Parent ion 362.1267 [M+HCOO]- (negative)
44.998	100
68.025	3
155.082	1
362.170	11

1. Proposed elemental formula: C15H16FN5O2
2. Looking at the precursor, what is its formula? C16H17FN5O4-
3. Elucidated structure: OC1(Cn2ccnn2)CCN(c2nc3c(F)cccc3o2)CC1
4. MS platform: Orbitrap ID-X
5. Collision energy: NCE 20
